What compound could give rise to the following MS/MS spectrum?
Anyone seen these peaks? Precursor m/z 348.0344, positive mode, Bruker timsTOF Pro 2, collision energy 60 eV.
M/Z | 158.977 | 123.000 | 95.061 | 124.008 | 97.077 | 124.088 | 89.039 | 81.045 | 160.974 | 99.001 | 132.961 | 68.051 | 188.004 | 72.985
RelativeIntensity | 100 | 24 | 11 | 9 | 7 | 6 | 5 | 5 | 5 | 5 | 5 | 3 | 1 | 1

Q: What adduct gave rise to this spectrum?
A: [M+H]+
Q: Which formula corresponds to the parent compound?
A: C13H15Cl2N3O2S
Q: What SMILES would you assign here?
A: Cc1cnn(C)c1S(=O)(=O)N(C)Cc1cc(Cl)cc(Cl)c1
